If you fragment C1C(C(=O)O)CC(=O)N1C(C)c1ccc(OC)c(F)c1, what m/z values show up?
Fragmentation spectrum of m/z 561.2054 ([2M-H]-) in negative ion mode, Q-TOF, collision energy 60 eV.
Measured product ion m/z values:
over 30%: 236.1091 [C13H15FNO2-] 280.0989 [C14H15FNO4-]
5 to 30%: 125.0401 194.0623 [C10H9FNO2-] 250.0888 [C13H13FNO3-]
up to 5%: 99.0074 [C4H3O3-] 152.0518 [C8H7FNO-] 206.0618 [C11H9FNO2-]
Ion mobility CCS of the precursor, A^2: 219.9
